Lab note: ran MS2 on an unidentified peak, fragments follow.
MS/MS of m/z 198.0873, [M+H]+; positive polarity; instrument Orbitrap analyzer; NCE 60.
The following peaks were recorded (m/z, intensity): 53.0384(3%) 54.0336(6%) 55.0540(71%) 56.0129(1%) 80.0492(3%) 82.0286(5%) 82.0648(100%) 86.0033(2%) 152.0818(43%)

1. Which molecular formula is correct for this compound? C8H11N3O3
2. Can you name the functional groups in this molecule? carboxylic acid
3. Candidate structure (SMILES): n1c2n(c(=O)n1CC(=O)O)CCCC2
